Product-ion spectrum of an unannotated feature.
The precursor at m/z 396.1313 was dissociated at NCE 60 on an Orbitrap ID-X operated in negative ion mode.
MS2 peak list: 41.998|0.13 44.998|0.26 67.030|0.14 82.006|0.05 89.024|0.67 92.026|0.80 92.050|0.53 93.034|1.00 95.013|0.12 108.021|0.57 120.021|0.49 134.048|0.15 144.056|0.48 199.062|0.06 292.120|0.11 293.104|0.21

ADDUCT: [M+HCOO]-
FORMULA: C18H17N5O3
SMILES: O(CC(N)=O)c1ccc(C(=O)NCc2ccnc(-n3ccnc3)c2)cc1
